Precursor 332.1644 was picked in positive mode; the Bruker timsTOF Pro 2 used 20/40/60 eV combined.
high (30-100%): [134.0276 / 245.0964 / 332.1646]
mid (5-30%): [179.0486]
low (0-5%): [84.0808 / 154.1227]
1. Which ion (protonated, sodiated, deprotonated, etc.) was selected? [M+H]+
2. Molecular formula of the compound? C14H25N3O4S
3. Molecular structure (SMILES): O=C(CN1CCCS1(=O)=O)NC1CCCC1N1CCC(O)C1
